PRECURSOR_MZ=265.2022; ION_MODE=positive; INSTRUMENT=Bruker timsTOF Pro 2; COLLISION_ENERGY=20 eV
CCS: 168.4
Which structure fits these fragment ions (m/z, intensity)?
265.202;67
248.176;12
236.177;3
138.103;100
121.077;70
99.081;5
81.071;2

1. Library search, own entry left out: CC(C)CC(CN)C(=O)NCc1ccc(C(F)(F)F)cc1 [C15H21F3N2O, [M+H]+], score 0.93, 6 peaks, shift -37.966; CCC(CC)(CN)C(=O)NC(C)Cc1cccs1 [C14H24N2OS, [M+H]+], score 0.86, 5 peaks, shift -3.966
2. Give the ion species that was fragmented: [M+H]+
3. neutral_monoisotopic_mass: 264.1950
4. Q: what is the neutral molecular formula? C14H24N4O
5. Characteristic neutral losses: H3N (ammonia) to 248.176
6. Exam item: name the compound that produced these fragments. 2-(aminomethyl)-4-methyl-N-(4,5,6,7-tetrahydro-1H-indazol-5-yl)pentanamide
7. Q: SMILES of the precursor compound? CC(C)CC(CN)C(=O)NC1CCc2[nH]ncc2C1
